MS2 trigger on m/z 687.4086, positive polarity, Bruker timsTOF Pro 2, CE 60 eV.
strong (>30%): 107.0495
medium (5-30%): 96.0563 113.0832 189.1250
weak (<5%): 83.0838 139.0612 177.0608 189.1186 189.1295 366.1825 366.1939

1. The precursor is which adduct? [2M+H]+
2. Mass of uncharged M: 343.2008
3. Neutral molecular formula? C18H25N5O2
4. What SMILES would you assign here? c1(CNC(=O)NC(C)c2nc[nH]n2)ccc(OC2CCCCC2)cc1
